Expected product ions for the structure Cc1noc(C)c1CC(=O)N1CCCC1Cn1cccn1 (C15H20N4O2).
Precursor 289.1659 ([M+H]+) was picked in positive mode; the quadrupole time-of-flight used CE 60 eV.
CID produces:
68.0503:19[C4H6N+] 80.0495:3[C5H6N+] 81.0336:3[C5H5O+] 82.0656:15[C5H8N+] 84.0816:100[C5H10N+] 97.0289:8 110.0610:36[C6H8NO+] 221.1288:4[C12H17N2O2+]
CCS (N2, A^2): 166.7
